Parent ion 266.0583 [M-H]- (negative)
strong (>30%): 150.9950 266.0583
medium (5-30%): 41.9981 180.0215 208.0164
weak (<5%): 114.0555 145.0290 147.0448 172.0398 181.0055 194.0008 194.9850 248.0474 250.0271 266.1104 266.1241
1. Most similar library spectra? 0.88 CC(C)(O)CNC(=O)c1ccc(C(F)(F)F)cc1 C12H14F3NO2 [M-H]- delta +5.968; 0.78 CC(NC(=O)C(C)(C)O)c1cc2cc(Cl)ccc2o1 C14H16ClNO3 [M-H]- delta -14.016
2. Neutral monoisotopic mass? 267.0662
3. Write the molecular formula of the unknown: C13H14ClNO3
4. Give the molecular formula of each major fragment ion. 208.0164 C10H7ClNO2-, 150.9950 C8H4ClO-, 41.9981 CNO-
5. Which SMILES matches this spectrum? CC(C)(O)CNC(=O)c1ccc(Cl)c2occc12
6. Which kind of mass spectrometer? Orbitrap ID-X
7. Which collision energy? merged NCE 20/30/60
